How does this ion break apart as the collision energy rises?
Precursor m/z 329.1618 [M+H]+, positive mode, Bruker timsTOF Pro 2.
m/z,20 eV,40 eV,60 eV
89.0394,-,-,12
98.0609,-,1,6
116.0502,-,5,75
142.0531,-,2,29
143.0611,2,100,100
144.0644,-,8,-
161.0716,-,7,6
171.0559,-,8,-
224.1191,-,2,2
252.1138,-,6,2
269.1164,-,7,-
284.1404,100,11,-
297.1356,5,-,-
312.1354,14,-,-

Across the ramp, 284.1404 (C16H18N3O2+) is the base peak at the low end and 143.0611 (C9H7N2+) at the high end.
{"formula": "C17H20N4O3", "smiles": "C1CCN(C(=O)c2cc(-n3cccc3)ccn2)C1(COC)C(N)=O"}
